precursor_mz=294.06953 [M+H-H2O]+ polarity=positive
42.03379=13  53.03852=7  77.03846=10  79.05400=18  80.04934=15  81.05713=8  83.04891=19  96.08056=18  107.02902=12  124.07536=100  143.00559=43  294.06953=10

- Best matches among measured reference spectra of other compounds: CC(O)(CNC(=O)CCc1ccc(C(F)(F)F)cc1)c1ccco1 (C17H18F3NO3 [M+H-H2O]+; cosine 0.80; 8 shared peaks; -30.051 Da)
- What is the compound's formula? C15H15ClFNO3
- Give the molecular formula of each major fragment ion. 143.00559 C7H5ClF+, 124.07536 C7H10NO+, 107.02902 C7H4F+, 96.08056 C6H10N+, 83.04891 C5H7O+, 80.04934 C5H6N+, 79.05400 C6H7+, 42.03379 C2H4N+
- Detected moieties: amide, alcohol, benzene ring, furan, aryl fluoride, aryl chloride
- Report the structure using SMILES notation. CC(O)(CNC(=O)Cc1c(F)cccc1Cl)c1ccco1
- Which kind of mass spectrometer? Orbitrap ID-X, MSn scans merged into one pseudo-MS2
- Collision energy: merged NCE 20/30/40/60
